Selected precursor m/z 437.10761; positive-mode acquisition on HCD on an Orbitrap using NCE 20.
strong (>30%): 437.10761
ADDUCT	[M+H]+
NEUTRAL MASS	436.1005
CANDIDATE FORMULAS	C22H17FN4O3S (-0.5 ppm), C18H26Cl2N2O4S (+3.0 ppm), C12H18FN8O7P (-3.8 ppm), C20H22ClF4O2P (+4.9 ppm); 150 CHNOPSFCl formulas within 5 ppm
FORMULA	C22H17FN4O3S
PRECURSOR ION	C22H18FN4O3S+
